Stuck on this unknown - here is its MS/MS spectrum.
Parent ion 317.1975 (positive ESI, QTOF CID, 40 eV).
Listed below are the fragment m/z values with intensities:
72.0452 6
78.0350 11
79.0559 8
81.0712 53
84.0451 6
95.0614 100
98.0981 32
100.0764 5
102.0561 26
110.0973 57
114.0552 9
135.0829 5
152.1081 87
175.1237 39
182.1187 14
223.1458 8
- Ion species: [M+H]+
- Molecule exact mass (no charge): 316.1899
- Ion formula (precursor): C17H25N4O2+
- Exercise: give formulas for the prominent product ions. 152.1081 C9H14NO+, 110.0973 C7H12N+, 95.0614 C5H7N2+
- Fragment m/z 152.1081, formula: C9H14NO+
- Loss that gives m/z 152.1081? C8H11N3O
- What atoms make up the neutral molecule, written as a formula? C17H24N4O2
- How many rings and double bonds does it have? 8
- Which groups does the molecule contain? amide, aniline nitrogen, pyridine
- Which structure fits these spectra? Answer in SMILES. CC(=O)N1CC(C(=O)NC2CCC(Nc3ccccn3)CC2)C1
